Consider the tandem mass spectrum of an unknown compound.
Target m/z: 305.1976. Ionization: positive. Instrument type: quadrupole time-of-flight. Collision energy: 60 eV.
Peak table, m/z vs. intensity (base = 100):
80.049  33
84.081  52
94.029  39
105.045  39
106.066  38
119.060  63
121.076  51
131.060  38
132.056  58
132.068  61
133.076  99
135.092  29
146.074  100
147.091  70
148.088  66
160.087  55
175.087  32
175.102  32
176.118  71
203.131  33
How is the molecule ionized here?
[M+H]+
Theoretical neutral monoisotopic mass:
304.1899
State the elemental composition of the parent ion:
C16H25N4O2+
Dominant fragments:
176.118 C10H14N3+, 160.087 C9H10N3+, 148.088 C8H10N3+, 147.091 C9H11N2+, 133.076 C8H9N2+, 132.068 C8H8N2+, 132.056 C7H6N3+, 119.060 C7H7N2+
Which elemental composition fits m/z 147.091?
C9H11N2+
Identify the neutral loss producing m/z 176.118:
C6H11NO2
MolecularFormula:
C16H24N4O2
What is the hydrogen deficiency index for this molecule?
7
Please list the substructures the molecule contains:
amide, aniline nitrogen, pyridine
Top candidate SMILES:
CCNC(=O)c1cc(N2CCCN(C(=O)CC)CC2)ccn1
